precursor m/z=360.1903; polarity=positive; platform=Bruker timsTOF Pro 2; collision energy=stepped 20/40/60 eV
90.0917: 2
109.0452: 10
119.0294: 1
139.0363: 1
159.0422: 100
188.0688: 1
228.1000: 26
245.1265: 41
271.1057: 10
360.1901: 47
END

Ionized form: [M+H]+
So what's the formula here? C17H24F3N3O2
Key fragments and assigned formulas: 271.1057 C13H14F3N2O+; 245.1265 C12H16F3N2+; 228.1000 C12H13F3N+; 159.0422 C8H6F3+; 109.0452 C7H6F+
Annotated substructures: alcohol, tertiary amine, urea, benzene ring, pyrrolidine, trifluoromethyl
Compound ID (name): 3-[(2S)-1-hydroxybutan-2-yl]-1-(1-{[4-(trifluoromethyl)phenyl]methyl}pyrrolidin-3-yl)urea
SMILES: CCC(CO)NC(=O)NC1CCN(Cc2ccc(C(F)(F)F)cc2)C1
